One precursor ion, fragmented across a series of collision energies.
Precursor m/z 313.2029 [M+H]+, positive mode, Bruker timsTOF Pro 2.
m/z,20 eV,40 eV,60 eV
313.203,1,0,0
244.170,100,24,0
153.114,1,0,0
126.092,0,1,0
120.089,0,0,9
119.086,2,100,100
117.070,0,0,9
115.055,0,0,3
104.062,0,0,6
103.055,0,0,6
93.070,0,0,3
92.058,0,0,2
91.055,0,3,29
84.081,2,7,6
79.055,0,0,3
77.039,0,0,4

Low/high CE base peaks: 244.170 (C16H22NO+) / 119.086 (C9H11+).
What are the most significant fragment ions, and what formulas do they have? 244.170 C16H22NO+; 119.086 C9H11+; 91.055 C7H7+. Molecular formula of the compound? C18H24N4O. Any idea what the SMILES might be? Cc1ccc(CCC(=O)N2CCCC2Cn2ccnn2)c(C)c1.
